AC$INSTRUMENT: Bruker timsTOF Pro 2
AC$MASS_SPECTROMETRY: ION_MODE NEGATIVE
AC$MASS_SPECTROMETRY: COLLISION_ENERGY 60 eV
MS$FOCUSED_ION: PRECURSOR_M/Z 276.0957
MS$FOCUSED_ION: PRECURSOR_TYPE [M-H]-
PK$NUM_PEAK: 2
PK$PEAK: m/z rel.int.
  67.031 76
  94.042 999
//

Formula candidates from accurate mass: C14H13F2N3O (+1.1 ppm), C8H15N5O6 (+2.7 ppm), C9H13F6N3 (+5.8 ppm), C7H10F3N9 (+6.7 ppm), C7H18F2N3O4P (+9.7 ppm); 23 CHNOPSFCl formulas within 10 ppm. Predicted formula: C14H13F2N3O. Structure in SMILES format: O=C(CCCc1ccc(F)c(F)c1)Nc1cnccn1.
